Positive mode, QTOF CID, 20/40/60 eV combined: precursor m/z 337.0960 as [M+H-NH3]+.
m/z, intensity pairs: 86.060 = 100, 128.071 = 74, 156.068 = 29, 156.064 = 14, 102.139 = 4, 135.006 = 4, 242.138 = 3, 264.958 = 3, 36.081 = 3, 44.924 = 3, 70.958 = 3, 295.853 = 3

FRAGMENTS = 156.068 C10H8N2+, 128.071 C6H10NO2+, 86.060 C4H8NO+
FORMULA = C16H20ClN3O4
RDBE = 8
GROUPS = amide, alcohol, benzene ring, pyrrolidine, aryl chloride
SMILES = CC(=O)N1CC(O)CC1C(=O)NC(C)(C(N)=O)c1cccc(Cl)c1
